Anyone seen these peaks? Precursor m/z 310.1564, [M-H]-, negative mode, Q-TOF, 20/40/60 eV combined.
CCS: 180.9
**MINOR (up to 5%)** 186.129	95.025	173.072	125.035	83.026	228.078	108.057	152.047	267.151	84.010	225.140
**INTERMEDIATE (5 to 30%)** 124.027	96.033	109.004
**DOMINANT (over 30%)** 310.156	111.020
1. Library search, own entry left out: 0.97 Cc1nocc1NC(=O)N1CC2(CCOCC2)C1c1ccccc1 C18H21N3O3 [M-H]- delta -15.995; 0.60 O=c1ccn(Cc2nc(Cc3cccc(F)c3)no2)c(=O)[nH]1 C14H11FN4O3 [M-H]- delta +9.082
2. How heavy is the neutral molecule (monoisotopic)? 311.1634
3. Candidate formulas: C9H23FN7O2P (+0.6 ppm), C18H21N3O2 (+1.0 ppm), C10H26ClN7S (-7.1 ppm), C12H26ClN3O4 (+8.0 ppm); 26 CHNOPSFCl formulas within 10 ppm
4. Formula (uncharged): C18H21N3O2
5. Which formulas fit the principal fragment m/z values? 186.129 C13H16N-; 124.027 C5H4N2O2-; 111.020 C4H3N2O2-; 109.004 C4HN2O2-; 96.033 C4H4N2O-
6. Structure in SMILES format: Cc1nocc1NC(=O)N1CC2(CCCC2)C1c1ccccc1
